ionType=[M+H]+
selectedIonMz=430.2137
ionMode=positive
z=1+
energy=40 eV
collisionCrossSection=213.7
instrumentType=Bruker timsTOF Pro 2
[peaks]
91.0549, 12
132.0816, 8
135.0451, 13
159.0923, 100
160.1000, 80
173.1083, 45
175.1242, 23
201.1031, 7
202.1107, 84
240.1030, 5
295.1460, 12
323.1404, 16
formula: C26H27N3O3
smiles: O=C(NCc1ccccc1)c1ccccc1OCC(=O)N1CCN(c2ccccc2)CC1
